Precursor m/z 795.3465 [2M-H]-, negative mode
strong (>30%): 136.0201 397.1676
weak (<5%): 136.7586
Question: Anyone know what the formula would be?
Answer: C21H23FN4O3
Question: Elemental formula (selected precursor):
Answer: C42H45F2N8O6-
Question: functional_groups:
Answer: amide; nitrile; benzene ring; piperidine; pyrazole; aryl fluoride
Question: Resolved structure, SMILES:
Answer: CC1Cc2c(C(=O)N3CCC(Oc4ccc(C#N)cc4F)CC3)n[nH]c2C(C)O1
Question: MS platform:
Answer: Bruker timsTOF Pro 2
Question: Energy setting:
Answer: stepped 20/40/60 eV
Question: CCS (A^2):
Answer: 285.1
